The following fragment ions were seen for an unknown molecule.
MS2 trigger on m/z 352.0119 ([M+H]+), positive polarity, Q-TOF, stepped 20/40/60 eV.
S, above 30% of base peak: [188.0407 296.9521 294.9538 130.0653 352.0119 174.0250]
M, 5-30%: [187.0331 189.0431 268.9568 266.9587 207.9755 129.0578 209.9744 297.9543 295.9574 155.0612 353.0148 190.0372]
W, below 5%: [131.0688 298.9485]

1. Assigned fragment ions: 294.9538 C11H8BrN2OS+, 188.0407 C10H8N2S+, 174.0250 C9H6N2S+
2. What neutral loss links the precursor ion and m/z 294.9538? C3H7N
3. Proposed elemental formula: C14H14BrN3OS
4. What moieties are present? amide; thioether; benzene ring; imidazole; aryl bromide
5. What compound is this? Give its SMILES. O=C(CSc1nccn1-c1ccc(Br)cc1)NC1CC1
